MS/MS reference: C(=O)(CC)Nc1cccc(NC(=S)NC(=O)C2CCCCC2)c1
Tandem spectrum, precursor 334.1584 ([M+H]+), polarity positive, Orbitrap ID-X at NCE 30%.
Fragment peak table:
55.0540 2
83.0852 28
111.0802 2
128.1068 65
151.0323 5
165.1022 13
207.0589 100
218.1291 2
224.0856 79
